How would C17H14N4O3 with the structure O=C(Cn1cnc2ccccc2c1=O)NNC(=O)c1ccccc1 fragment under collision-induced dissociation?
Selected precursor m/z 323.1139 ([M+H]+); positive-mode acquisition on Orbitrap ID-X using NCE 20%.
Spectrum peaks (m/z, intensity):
[187.0504, 100] C10H7N2O2+; [105.0332, 35] C7H5O+; [159.0553, 10] C9H7N2O+; [177.0661, 6] C9H9N2O2+; [120.0441, 6] C7H6NO+; [323.1146, 5] C17H15N4O3+
